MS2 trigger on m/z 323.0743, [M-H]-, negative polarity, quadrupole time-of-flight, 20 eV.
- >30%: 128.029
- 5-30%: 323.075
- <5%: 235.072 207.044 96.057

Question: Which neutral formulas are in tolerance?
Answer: C9H14F2N6O3S (-0.1 ppm), C14H17ClN4OS (+1.3 ppm), C13H17N4O2PS (+1.8 ppm), C13H21ClO5S (+5.4 ppm); 81 CHNOPSFCl formulas within 10 ppm
Question: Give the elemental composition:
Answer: C14H17ClN4OS
Question: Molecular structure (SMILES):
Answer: CCn1cnnc1SC(C)C(=O)NCc1ccc(Cl)cc1
